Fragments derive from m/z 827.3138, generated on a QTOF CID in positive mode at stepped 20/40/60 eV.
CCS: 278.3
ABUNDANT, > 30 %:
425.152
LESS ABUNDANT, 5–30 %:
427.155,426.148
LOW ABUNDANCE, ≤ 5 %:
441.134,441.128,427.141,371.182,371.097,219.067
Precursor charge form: [2M+Na]+
Identify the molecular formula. C21H26N2O4S
